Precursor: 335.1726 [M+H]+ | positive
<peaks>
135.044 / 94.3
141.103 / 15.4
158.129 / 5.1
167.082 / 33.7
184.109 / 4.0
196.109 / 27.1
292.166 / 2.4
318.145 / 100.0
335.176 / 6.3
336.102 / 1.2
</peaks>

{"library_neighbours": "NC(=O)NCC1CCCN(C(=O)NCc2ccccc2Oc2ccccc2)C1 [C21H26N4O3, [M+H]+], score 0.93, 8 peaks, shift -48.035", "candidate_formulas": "C14H27FN4S2 (-2.4 ppm), C16H22N4O4 (+3.6 ppm), C16H22F4N2O (-4.5 ppm), C18H26ClF3 (-6.6 ppm), C11H20F2N8O2 (-7.2 ppm); 36 CHNOPSFCl formulas within 10 ppm", "formula": "C16H22N4O4", "smiles": "NC(=O)NCC1CCCN(C(=O)NCc2ccc3c(c2)OCO3)C1", "name": "N-[(1,3-dioxaindan-5-yl)methyl]-3-[(carbamoylamino)methyl]piperidine-1-carboxamide", "instrument": "Bruker timsTOF Pro 2", "collision_energy": "20 eV"}
